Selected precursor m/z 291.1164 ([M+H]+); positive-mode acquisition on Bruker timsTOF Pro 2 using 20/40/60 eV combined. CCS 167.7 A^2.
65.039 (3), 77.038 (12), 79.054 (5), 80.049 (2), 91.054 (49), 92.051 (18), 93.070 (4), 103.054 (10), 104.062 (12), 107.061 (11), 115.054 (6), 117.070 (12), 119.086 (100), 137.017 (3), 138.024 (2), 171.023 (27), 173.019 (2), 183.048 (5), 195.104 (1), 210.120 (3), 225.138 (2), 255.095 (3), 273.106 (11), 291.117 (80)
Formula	C15H18N2O2S
Fragments	119.086 C9H11+; 92.051 C6H6N+; 77.038 C6H5+
Smiles	Cc1ccc(S(=O)(=O)NCc2ccccn2)c(C)c1C
